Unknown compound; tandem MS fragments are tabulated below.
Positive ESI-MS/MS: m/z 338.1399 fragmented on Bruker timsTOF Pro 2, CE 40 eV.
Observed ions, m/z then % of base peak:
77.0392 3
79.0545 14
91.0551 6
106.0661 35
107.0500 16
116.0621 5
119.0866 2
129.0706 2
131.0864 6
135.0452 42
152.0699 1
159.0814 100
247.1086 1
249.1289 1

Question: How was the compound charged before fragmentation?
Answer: [M+H]+
Question: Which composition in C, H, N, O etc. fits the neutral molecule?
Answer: C20H19NO4
Question: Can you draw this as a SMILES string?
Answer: Cc1ccc2c(CC(=O)NC(C(=O)O)c3ccccc3)coc2c1C
